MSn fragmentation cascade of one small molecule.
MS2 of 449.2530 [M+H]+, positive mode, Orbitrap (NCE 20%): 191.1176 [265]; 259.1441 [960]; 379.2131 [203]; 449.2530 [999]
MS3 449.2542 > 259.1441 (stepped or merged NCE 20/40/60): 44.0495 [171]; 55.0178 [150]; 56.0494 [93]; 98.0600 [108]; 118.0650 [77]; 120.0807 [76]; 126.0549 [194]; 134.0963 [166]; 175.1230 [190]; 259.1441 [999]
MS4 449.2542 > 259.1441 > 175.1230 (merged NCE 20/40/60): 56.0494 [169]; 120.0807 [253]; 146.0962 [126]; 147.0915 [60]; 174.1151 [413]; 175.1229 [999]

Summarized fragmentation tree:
C26H33N4O3+ -(C11H14N2O)-> C15H19N2O2+ -(C4H4O2)-> C11H15N2+
1. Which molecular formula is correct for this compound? C26H32N4O3
2. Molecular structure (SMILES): Cc1cccc(N2CCN(C(=O)C3CC(=O)N(c4cccc(NC(=O)C(C)C)c4)C3)CC2)c1
3. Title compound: 2-METHYL-N-(3-{4-[4-(3-METHYLPHENYL)PIPERAZINE-1-CARBONYL]-2-OXOPYRROLIDIN-1-YL}PHENYL)PROPANAMIDE
